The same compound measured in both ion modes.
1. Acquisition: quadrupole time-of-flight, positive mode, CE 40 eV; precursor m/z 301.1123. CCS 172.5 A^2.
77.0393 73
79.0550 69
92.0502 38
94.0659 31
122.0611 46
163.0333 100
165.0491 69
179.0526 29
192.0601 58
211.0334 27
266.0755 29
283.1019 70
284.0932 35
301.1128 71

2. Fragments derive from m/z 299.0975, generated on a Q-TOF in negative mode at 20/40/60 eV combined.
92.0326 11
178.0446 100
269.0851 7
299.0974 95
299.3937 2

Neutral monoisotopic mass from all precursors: 300.1050 from 301.1123 as [M+H]+, 300.1048 from 299.0975 as [M-H]-.
Question: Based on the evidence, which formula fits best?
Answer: C15H16N4OS
Question: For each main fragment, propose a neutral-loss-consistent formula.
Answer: from the [M+H]+ precursor, 283.1019 C15H15N4S+; 192.0601 C9H10N3S+; 165.0491 C8H9N2S+; 163.0333 C8H7N2S+; 77.0393 C6H5+
Question: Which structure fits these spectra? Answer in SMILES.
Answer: CCc1nc(NCc2cccc(CO)n2)c2ccsc2n1
